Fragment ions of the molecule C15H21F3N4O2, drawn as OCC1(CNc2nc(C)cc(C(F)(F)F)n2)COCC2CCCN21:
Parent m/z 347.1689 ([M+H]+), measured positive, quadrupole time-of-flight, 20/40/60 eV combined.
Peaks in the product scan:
Low abundance (up to 5%): 329.159 [C15H20F3N4O+] 70.066 [C4H8N+] 96.081 [C6H10N+] 122.097 [C8H12N+] 161.032 [C6H4F3N2+] | Less abundant (5 to 30%): 152.107 [C9H14NO+] 114.092 [C6H12NO+] 140.107 [C8H14NO+] 98.097 [C6H12N+] 84.081 [C5H10N+] 112.113 [C7H14N+] 190.059 [C7H7F3N3+] | Abundant (over 30%): 347.169 [C15H22F3N4O2+] 170.118 [C9H16NO2+]
